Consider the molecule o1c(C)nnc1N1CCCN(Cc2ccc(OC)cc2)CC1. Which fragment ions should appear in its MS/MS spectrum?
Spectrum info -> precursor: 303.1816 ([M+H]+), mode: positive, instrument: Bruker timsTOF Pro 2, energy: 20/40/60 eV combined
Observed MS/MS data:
77.039 6, 78.047 4, 91.055 5, 121.065 100
